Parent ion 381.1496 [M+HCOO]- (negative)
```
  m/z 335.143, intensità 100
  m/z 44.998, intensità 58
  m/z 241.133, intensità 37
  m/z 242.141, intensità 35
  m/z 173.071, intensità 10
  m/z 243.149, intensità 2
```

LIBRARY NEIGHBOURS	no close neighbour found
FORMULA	C17H24N2O3S
PRECURSOR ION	C18H25N2O5S-
FRAGMENTS	335.143 C17H23N2O3S-; 241.133 C15H17N2O-
SMILES	C(C)S(=O)(=O)N1CCCc2ccc(NC(=O)C3CCCC3)cc21
INSTRUMENT	Orbitrap ID-X
COLLISION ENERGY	merged NCE 15/20/60
